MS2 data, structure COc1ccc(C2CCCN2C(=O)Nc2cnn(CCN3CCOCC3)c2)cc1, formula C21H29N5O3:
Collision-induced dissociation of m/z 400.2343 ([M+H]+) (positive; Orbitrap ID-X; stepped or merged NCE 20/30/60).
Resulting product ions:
strong (>30%): 70.0649 [C4H8N+] 114.0911 [C6H12NO+] 223.1191 [C10H15N4O2+] 400.2342 [C21H30N5O3+]
medium (5-30%): 42.0337 [C2H4N+] 84.0805 [C5H10N+] 292.1771 [C14H22N5O2+]
weak (<5%): 86.0961 [C5H12N+]
